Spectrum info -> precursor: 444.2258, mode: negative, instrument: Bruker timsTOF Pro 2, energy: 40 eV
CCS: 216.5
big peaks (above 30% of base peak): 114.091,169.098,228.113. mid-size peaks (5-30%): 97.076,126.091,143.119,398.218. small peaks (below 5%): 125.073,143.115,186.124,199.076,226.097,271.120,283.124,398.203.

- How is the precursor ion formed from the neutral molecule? [M+HCOO]-
- Based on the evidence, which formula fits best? C21H29N5O3
- Assign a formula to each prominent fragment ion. 398.218 C21H28N5O3-, 228.113 C13H14N3O-, 169.098 C8H13N2O2-, 143.119 C7H15N2O-, 126.091 C7H12NO-, 114.091 C6H12NO-, 97.076 C5H9N2-
- Predicted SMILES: CCC(C)NC(=O)CCNC(=O)N1CCC(c2nc(-c3ccccc3)no2)CC1
